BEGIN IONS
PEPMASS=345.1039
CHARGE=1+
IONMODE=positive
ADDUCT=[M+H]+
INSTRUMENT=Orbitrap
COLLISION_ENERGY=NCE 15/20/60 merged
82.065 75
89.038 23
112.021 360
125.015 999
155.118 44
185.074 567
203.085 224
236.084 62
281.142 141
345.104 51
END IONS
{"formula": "C15H21ClN2O3S", "smiles": "CN(C)C(=O)C1CCN(S(=O)(=O)Cc2ccc(Cl)cc2)CC1"}
